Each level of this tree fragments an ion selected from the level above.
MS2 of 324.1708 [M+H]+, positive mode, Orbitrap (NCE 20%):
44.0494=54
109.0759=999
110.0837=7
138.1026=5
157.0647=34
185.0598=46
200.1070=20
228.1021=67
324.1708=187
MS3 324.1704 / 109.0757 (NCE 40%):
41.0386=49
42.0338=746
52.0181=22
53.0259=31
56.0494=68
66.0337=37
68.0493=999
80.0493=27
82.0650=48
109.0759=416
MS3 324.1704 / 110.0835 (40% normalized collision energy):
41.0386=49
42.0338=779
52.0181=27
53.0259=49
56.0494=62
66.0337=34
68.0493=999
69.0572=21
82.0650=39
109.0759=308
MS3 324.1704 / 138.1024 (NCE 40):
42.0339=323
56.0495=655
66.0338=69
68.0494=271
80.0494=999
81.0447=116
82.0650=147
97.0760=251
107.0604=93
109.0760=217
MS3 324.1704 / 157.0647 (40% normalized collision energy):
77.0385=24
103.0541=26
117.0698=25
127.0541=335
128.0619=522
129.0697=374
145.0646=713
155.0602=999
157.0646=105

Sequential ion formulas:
C19H22N3O2+, minus C13H13NO2 gives C6H9N2+
C19H22N3O2+, minus C13H12NO2 gives C6H10N2+
C19H22N3O2+, minus C12H10O2 gives C7H12N3+
C19H22N3O2+, minus C8H13N3O gives C11H9O+
Q: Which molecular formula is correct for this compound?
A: C19H21N3O2
Q: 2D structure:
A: c1cccc2cc(OCC(=O)N(C)Cc3cn(C)nc3C)ccc12
